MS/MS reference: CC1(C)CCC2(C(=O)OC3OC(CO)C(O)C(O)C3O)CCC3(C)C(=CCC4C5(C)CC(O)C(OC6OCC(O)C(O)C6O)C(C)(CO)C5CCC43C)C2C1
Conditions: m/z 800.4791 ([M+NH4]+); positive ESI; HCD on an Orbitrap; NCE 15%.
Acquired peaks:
[633.4014] 64, [615.3909] 19, [489.3576] 21, [471.3470] 81, [453.3372] 77, [441.3367] 17, [435.3264] 52, [425.3451] 18, [423.3262] 86, [407.3307] 28, [377.3197] 24, [314.1394] 100, [314.1020] 19, [187.1484] 24, [173.1329] 19
